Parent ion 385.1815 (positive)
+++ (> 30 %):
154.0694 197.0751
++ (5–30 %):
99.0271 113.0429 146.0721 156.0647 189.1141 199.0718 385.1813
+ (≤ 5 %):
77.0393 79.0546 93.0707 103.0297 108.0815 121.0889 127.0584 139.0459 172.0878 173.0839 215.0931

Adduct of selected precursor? [M+H]+
What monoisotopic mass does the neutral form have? 384.1732
Deduce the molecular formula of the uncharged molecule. C19H24N6OS
Fragment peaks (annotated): 197.0751 C9H13N2OS+; 189.1141 C10H13N4+; 172.0878 C10H10N3+; 154.0694 C8H12NS+; 146.0721 C8H8N3+
Top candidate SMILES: CC(C)(C)c1csc(CNC(=O)N2CCN(c3ccc(C#N)cn3)CC2)n1
Instrument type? Bruker timsTOF Pro 2
Which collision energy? 20/40/60 eV combined
CCS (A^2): 190.2
